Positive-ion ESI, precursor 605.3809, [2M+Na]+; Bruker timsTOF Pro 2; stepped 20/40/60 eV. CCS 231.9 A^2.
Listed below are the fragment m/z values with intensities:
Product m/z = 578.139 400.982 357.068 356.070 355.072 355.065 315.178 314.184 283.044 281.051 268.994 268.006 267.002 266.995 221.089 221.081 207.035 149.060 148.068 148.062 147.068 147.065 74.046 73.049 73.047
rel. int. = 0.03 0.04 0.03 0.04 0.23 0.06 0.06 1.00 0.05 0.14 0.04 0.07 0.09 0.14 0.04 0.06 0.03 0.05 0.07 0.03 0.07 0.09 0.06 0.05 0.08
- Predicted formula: C16H25N3O2
- Groups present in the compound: methoxy, aniline nitrogen, urea, benzene ring, pyrrolidine
- Putative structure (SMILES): N1(c2cccc(OC)c2)CCC(CNC(=O)NC(C)C)C1
